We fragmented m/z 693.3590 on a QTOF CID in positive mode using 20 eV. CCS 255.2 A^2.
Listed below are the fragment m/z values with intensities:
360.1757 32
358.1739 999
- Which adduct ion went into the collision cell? [2M+Na]+
- Candidate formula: C17H25N3O4
